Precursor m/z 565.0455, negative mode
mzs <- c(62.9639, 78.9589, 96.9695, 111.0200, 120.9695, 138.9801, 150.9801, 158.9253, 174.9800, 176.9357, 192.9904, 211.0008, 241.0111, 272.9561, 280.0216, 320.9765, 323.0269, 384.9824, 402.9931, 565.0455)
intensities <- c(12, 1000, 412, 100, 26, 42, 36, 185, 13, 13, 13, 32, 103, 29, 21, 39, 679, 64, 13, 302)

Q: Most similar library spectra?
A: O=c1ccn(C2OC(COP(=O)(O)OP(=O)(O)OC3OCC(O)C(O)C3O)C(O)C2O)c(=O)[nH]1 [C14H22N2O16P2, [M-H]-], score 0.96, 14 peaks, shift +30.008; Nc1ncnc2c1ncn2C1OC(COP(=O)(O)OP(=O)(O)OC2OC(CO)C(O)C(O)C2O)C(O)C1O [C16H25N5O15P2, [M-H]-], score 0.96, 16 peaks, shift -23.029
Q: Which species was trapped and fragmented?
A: [M-H]-
Q: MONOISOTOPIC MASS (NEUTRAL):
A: 566.0550
Q: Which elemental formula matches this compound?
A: C15H24N2O17P2
Q: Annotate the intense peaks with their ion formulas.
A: 158.9253 HO6P2-, 96.9695 H2O4P-, 78.9589 O3P-
Q: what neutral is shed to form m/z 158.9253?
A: C15H22N2O11
Q: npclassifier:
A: Carbohydrates / Aminosugars and aminoglycosides / Aminosugars
Q: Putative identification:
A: UDP-D-glucose
Q: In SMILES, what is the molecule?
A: O=c1ccn(C2OC(COP(=O)(O)OP(=O)(O)OC3OC(CO)C(O)C(O)C3O)C(O)C2O)c(=O)[nH]1
Q: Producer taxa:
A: Streptomyces hygroscopicus, Homo sapiens, Glycine max, Escherichia coli and 1 more
Q: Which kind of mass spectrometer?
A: Orbitrap ID-X, MSn scans merged into one pseudo-MS2
Q: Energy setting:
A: stepped or merged NCE 20/30/40/60
